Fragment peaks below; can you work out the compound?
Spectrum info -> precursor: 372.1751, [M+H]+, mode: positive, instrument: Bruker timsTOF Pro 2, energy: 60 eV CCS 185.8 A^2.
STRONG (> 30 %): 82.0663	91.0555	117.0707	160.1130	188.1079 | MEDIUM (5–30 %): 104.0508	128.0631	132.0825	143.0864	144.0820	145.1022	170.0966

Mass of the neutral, [M+H]+ basis: 372.1751 - 1.0073 = 371.1678 Da
10 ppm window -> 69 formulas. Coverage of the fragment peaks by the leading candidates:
C13H25N9S2 +1.0 ppm, 100%
C20H22F5N +1.6 ppm, 100%
C18H19F2N7 +2.2 ppm, 100%
C20H25N3O2S +2.9 ppm, 100%
Peak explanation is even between C20H25N3O2S and C13H25N9S2. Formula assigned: C20H25N3O2S (+2.9 ppm, RDBE 10).
Formulas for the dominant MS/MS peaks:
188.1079 C12H14NO+, loss of C8H12N2OS
160.1130 C11H14N+, loss of C9H12N2O2S
117.0707 C9H9+, loss of C11H17N3O2S
91.0555 C7H7+, loss of C13H19N3O2S; benzyl/tropylium
82.0663 C5H8N+, loss of C15H18N2O2S
Here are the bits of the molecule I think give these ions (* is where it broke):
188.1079 *C(c1ccccc1)N1CCCCC1=O
91.0555 *C(*)c1ccccc1
With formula C20H25N3O2S, the structure that explains the spectrum is c1ccccc1C(C(=O)NC(CC)c1nc(C)cs1)N1CCCCC1=O.
